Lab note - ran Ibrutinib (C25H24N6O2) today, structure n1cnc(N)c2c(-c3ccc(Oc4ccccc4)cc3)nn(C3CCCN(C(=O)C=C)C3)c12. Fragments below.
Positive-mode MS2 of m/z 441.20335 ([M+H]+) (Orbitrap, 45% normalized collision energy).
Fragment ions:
138.09102 | 1.00 (C8H12NO+)
84.08041 | 0.93 (C5H10N+)
304.11987 | 0.41 (C17H14N5O+)
55.01763 | 0.05 (C3H3O+)
84.04399 | 0.03 (C4H6NO+)
